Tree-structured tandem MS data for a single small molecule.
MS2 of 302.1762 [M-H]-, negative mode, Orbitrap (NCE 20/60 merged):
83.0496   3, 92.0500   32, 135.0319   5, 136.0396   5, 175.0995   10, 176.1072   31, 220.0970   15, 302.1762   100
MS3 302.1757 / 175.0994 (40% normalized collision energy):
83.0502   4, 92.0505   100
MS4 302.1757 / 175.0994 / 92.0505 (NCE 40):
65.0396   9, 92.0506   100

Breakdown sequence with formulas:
C18H24NO3-, minus C7H11O2 gives C11H13NO-, minus C5H7O gives C6H6N-
{"formula": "C18H25NO3", "name": "cyclohexyl 4-(pentanoylamino)benzoate", "smiles": "CCCCC(=O)Nc1ccc(C(=O)OC2CCCCC2)cc1"}
